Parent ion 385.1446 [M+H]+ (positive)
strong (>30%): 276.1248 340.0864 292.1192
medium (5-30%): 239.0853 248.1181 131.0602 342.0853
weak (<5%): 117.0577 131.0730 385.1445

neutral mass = 384.1368
formula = C18H20N6O2S
fragments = 340.0864 C16H14N5O2S+; 276.1248 C16H14N5+; 239.0853 C11H15N2O2S+; 131.0730 C9H9N+; 117.0577 C8H7N+
smiles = n1nnc(CN2CCc3cc(S(=O)(=O)N(C)C)ccc32)n1-c1ccccc1
instrument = Bruker timsTOF Pro 2
collision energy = 20 eV
ccs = 193.4
